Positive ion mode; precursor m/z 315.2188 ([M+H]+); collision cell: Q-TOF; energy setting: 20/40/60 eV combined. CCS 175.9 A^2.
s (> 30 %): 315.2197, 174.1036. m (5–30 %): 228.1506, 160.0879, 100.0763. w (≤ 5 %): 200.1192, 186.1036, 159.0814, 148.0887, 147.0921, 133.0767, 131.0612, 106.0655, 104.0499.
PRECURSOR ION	C18H27N4O+
FRAGMENTS	228.1506 C14H18N3+; 174.1036 C10H12N3+; 160.0879 C9H10N3+; 133.0767 C8H9N2+; 131.0612 C8H7N2+; 100.0763 C5H10NO+
FORMULA	C18H26N4O
GROUPS	tertiary amine, aniline nitrogen, nitrile, pyridine, piperidine, morpholine
SMILES	Cc1cc(C)c(C#N)c(N2CCCC(CN3CCOCC3)C2)n1
